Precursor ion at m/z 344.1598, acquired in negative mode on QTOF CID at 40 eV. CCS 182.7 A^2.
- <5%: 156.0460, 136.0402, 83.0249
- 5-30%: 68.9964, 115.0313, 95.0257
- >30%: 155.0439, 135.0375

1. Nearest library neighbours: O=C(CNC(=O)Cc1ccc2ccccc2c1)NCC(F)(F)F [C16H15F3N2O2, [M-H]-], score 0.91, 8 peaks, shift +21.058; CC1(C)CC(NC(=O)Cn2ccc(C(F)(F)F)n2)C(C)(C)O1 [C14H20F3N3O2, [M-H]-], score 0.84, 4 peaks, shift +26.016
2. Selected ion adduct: [M-H]-
3. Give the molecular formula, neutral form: C16H22F3N3O2
4. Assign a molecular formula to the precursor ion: C16H21F3N3O2-
5. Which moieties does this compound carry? amide; urea; benzene ring; trifluoromethyl
6. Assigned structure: Cc1cccc(C(C)(C)CNC(=O)NCC(=O)NCC(F)(F)F)c1
